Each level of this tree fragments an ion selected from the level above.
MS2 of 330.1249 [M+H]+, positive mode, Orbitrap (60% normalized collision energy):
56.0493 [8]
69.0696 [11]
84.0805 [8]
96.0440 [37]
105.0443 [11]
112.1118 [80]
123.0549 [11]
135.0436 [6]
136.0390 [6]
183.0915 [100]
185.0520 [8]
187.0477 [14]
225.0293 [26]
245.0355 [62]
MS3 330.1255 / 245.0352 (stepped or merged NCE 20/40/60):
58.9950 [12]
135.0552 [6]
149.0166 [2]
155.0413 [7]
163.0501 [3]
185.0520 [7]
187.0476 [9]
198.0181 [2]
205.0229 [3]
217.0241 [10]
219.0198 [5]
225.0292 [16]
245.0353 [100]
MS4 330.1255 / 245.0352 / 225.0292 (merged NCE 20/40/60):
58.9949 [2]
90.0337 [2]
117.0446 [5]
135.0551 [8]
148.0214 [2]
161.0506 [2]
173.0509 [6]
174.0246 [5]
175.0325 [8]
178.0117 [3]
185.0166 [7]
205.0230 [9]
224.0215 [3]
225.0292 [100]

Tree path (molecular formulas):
C15H19F3N3S+, minus C5H11N gives C10H8F3N2S+, minus FH gives C10H7F2N2S+
{"formula": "C15H18F3N3S", "smiles": "FC(F)(F)c1cc(C)c(C#N)c(SCCN2CCCCC2)n1"}
